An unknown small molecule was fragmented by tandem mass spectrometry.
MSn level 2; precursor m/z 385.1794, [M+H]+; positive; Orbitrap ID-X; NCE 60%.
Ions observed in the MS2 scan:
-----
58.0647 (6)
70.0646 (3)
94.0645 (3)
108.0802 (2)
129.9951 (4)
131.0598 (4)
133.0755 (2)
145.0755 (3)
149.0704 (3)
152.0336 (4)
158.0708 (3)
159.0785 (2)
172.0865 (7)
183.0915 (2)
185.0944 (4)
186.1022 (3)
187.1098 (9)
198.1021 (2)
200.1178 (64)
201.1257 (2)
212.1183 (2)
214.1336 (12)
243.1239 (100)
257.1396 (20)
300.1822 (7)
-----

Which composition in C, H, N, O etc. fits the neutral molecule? C19H24N6OS. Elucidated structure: CN1CC(c2ccnc(N3CCCC3)n2)C2(C1)CN(C(=O)c1nccs1)C2.
